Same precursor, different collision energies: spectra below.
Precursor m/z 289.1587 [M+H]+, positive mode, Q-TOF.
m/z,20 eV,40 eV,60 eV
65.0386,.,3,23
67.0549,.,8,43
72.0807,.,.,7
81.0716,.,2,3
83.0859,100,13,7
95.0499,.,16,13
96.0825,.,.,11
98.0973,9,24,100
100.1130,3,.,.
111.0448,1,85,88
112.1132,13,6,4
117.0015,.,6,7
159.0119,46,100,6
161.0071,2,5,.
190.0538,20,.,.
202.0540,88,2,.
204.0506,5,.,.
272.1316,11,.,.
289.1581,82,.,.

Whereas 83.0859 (C6H11+) is the most intense fragment under gentle conditions, 98.0973 (C6H12N+) prevails under harsh ones.
FORMULA	C13H24N2O3S
SMILES	Cc1cc(S(=O)(=O)N(C)CCC(N)C(C)C)c(C)o1
